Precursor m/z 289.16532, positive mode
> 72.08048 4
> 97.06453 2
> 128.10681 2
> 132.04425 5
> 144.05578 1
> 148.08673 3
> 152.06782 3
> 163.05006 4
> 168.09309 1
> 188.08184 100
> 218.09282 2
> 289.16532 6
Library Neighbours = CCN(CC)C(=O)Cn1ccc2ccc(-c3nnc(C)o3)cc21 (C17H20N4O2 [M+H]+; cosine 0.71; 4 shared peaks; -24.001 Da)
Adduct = [M+H]+
Formula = C15H20N4O2
Smiles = CC1COCCN1CCNC(=O)c1cn2ccccc2n1
Instrument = Orbitrap ID-X
Collision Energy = 30% (normalized)
